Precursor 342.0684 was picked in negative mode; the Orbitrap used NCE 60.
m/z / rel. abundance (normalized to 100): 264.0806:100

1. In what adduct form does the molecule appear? [M+Cl]-
2. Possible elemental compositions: C14H17N3O3S (-0.2 ppm), C12H11F2N7O (-1.0 ppm), C9H18ClN7OS (+2.6 ppm), C9H17F4N3O2S (+4.0 ppm); 25 CHNOPSFCl formulas within 5 ppm
3. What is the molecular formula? C14H17N3O3S
4. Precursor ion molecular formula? C14H17ClN3O3S-
5. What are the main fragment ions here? 264.0806 C12H14N3O2S-
6. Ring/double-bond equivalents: 8
7. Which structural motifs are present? ester; amide; methoxy; pyridine; thiophene
8. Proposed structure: c12sccc1c(NCCCNC(C)=O)ncc2C(=O)OC
